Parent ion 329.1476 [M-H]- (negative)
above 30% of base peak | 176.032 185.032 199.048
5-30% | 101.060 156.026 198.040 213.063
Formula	C16H21F3N2O2
Fragments	213.063 C10H8F3N2-; 199.048 C9H6F3N2-; 185.032 C8H4F3N2-
Groups	amide; aniline nitrogen; benzene ring; morpholine; trifluoromethyl
Smiles	CC(C)CC(=O)Nc1cc(C(F)(F)F)ccc1N1CCOCC1
Instrument	Orbitrap ID-X
Collision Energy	NCE 60
